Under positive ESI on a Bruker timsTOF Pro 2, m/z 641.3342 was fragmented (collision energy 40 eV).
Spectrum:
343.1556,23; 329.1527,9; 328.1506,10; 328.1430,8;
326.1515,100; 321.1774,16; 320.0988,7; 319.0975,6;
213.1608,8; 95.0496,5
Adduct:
[2M+H]+
What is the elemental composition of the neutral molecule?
C16H21FN4O2
Which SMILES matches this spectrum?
CN1C(=O)CCC1C(=O)N1CCCN(c2ncccc2F)CC1
Putative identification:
5-[4-(3-fluoropyridin-2-yl)-1,4-diazepane-1-carbonyl]-1-methylpyrrolidin-2-one
